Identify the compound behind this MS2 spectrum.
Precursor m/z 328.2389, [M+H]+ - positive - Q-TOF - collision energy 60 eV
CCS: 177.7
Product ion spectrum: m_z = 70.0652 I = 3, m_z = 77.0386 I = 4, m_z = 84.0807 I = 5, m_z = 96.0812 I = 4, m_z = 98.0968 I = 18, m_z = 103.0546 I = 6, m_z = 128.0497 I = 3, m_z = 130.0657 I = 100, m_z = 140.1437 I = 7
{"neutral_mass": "327.2311", "precursor_ion": "C20H30N3O+", "fragments": "140.1437 C9H18N+, 130.0657 C9H8N+, 98.0968 C6H12N+, 96.0812 C6H10N+, 84.0807 C5H10N+, 77.0386 C6H5+, 70.0652 C4H8N+", "diagnostic_ions": "130.0657 = indolylmethyl (quinolinium), 84.0807 = tetrahydropyridinium (piperidine type), 77.0386 = phenyl", "formula": "C20H29N3O", "smiles": "CCCCN1CCC(NC(=O)CCc2c[nH]c3ccccc23)CC1", "name": "N-(1-butylpiperidin-4-yl)-3-(1H-indol-3-yl)propanamide"}
